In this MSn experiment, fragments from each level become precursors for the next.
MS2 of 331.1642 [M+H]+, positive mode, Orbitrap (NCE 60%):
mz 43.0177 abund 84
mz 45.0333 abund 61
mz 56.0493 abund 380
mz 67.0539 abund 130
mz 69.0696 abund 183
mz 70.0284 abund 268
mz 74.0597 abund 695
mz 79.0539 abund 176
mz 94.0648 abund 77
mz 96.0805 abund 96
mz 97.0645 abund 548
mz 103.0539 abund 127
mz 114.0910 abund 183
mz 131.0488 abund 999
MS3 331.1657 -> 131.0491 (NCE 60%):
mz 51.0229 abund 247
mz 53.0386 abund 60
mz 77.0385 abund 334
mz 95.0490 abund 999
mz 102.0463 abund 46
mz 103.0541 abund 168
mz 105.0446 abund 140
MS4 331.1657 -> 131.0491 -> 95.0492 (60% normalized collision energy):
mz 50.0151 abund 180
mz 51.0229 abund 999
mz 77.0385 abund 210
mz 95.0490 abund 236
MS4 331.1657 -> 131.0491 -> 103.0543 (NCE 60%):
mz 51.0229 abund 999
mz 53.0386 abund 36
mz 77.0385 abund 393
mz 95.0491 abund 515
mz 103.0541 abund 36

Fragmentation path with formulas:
C18H23N2O4+ -(C9H16N2O3)-> C9H7O+ -(C3)-> C6H7O+
C18H23N2O4+ -(C9H16N2O3)-> C9H7O+ -(CO)-> C8H7+
Formula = C18H22N2O4
Smiles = c1ccc2occ(CNC(=O)N3CCOC4(CCCOC4)C3)c2c1
Name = N-[(1-benzofuran-3-yl)methyl]-1,8-dioxa-4-azaspiro[5.5]undecane-4-carboxamide
